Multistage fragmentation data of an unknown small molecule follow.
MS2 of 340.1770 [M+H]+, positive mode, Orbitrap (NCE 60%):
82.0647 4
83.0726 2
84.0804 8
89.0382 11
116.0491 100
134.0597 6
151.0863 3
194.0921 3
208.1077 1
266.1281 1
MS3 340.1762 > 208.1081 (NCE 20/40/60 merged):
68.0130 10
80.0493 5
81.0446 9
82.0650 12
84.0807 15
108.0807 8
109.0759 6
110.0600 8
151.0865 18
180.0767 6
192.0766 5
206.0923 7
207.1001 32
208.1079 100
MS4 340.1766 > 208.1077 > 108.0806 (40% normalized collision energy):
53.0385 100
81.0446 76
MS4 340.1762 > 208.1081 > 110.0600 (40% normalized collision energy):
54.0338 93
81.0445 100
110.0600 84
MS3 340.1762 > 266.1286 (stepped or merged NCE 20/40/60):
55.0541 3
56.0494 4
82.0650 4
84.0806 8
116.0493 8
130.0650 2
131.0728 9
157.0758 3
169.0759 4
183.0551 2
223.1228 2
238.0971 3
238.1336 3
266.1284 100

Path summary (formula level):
C18H22N5O2+ -(C8H8N2)-> C10H14N3O2+
C18H22N5O2+ -(C2H6N2O)-> C16H16N3O+
Molecular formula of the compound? C18H21N5O2. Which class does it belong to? Benzenoids > Benzene and substituted derivatives > Benzonitriles. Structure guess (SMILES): Cn1c(=O)cc(N2CCCC(N)C2)n(Cc2ccccc2C#N)c1=O. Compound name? Alogliptin.
